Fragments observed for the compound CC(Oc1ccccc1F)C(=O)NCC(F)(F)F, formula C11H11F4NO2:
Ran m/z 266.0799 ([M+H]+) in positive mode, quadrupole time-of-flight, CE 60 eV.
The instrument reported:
65.0395 [43]
73.0085 [65]
74.0159 [240]
75.0238 [885]
79.0240 [143]
83.0135 [42]
83.0302 [87]
91.0549 [449]
95.0296 [911]
101.0387 [142]
106.0105 [1000]
106.0470 [236]
109.0449 [532]
111.0581 [66]
113.0388 [71]
121.0457 [55]
126.0533 [195]
134.0420 [107]
139.0518 [38]
